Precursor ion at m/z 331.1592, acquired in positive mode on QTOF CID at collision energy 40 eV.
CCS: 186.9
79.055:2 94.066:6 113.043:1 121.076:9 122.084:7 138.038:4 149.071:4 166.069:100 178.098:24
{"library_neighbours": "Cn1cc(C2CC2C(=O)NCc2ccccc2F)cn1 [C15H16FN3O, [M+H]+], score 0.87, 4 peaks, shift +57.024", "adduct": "[M+H]+", "formula": "C17H22N4OS", "name": "2-(dimethylamino)-N-[2-(4,5,6,7-tetrahydro-1,3-benzothiazol-2-yl)ethyl]pyridine-4-carboxamide", "smiles": "CN(C)c1cc(C(=O)NCCc2nc3c(s2)CCCC3)ccn1"}
